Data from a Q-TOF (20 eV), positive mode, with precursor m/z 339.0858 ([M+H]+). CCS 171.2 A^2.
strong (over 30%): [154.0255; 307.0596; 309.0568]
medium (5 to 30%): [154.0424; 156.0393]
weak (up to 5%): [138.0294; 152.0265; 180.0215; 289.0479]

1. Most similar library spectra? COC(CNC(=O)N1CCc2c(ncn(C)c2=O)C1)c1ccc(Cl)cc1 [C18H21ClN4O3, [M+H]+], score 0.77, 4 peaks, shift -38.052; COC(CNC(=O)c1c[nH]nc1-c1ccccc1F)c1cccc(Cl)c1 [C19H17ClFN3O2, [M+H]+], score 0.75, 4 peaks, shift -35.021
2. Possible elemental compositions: C14H15ClN4O4 (+1.0 ppm), C14H17F3O4S (-4.3 ppm), C10H19N4O5PS (-8.4 ppm); 107 CHNOPSFCl formulas within 10 ppm
3. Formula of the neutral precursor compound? C14H15ClN4O4
4. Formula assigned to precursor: C14H16ClN4O4+
5. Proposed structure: COC(CNC(=O)c1n[nH]c(C)c1[N+](=O)[O-])c1cccc(Cl)c1
6. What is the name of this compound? N-[2-(3-chlorophenyl)-2-methoxyethyl]-5-methyl-4-nitro-1H-pyrazole-3-carboxamide
